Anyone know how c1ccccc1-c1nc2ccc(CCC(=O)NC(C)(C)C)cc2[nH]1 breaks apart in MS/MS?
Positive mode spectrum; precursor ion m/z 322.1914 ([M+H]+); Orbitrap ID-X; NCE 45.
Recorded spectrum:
82.0648   0.04
197.0954   0.03
207.0914   1.00
208.0990   0.05
221.1068   0.05
249.1021   0.15
266.1286   0.71
322.1913   0.27
